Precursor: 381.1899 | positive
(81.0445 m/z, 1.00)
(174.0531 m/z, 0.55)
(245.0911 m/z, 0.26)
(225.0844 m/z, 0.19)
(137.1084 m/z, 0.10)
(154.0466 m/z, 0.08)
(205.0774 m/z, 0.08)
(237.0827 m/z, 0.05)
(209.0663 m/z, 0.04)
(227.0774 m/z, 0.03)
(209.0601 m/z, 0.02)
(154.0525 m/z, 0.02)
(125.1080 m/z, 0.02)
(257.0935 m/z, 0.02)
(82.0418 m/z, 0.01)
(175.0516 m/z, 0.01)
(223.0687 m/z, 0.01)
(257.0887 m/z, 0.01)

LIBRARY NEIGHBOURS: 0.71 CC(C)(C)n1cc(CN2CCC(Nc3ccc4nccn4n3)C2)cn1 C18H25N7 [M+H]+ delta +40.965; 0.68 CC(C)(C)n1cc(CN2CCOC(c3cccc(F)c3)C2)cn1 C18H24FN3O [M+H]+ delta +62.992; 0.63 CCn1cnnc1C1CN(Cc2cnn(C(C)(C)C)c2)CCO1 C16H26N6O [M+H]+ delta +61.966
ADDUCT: [M+H]+
NEUTRAL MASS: 380.1824
FORMULA: C19H23F3N4O
RDBE: 9
SMILES: CC(C)(C)n1cc(CNC2CCN(c3ccccc3C(F)(F)F)C2=O)cn1
INSTRUMENT: Bruker timsTOF Pro 2
COLLISION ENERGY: 40 eV
CCS: 181.9
